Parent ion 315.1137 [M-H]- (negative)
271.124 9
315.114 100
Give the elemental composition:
C20H16N2O2
Precursor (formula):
C20H15N2O2-
Suggested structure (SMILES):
Cc1c(C#N)c(O)c(Cc2ccccc2)c(=O)n1-c1ccccc1
Which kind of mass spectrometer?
Orbitrap ID-X
Collision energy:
20% (normalized)
